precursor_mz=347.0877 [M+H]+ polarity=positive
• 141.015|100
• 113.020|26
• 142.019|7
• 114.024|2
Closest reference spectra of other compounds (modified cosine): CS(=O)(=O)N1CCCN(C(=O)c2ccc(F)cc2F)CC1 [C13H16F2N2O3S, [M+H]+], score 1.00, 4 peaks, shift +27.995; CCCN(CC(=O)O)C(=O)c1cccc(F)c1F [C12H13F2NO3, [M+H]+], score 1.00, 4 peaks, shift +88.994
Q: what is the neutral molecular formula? C14H16F2N2O4S
Structure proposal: O=C(c1c(F)cccc1F)N1CCN(S(=O)(=O)C2COC2)CC1
State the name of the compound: 1-(2,6-difluorobenzoyl)-4-(oxetane-3-sulfonyl)piperazine
Instrument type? Bruker timsTOF Pro 2
Collision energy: 60 eV
Collision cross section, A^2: 175.0
